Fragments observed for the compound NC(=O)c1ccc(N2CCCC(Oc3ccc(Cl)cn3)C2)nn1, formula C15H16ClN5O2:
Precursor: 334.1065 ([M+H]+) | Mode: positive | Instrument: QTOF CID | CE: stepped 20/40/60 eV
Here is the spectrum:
Minor (0-5%) | 79.030 132.056 162.103 334.108
Moderate (5-30%) | 120.056 151.061 177.078
Major (30-100%) | 205.109
